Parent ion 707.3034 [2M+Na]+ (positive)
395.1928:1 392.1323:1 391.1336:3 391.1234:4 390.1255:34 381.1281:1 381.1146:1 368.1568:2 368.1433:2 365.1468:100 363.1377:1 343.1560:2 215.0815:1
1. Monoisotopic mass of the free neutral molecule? 342.1580
2. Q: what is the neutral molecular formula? C19H22N2O4
3. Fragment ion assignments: 365.1468 C19H22N2NaO4+
4. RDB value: 10
5. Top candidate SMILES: COc1cccc2cc(C(C)NC(=O)C3CC(=O)N(C4CC4)C3)oc12
6. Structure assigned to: 1-cyclopropyl-N-[1-(7-methoxy-1-benzofuran-2-yl)ethyl]-5-oxopyrrolidine-3-carboxamide
7. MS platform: Bruker timsTOF Pro 2
8. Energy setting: stepped 20/40/60 eV
9. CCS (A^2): 248.3
